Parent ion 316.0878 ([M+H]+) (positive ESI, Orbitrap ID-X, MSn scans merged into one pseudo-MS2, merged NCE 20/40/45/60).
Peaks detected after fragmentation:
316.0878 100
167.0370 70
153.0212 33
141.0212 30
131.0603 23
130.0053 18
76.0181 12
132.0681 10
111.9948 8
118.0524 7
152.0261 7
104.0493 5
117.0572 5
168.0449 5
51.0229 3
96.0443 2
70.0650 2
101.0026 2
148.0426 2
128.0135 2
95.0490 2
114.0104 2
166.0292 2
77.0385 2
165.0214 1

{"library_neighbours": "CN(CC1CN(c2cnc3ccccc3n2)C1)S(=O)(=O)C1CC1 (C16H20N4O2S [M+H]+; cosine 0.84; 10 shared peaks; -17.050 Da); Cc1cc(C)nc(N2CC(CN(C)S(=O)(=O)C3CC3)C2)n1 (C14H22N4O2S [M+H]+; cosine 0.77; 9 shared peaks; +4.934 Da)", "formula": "C13H18ClN3O2S", "smiles": "CN(CC1CN(c2ccc(Cl)cn2)C1)S(=O)(=O)C1CC1"}
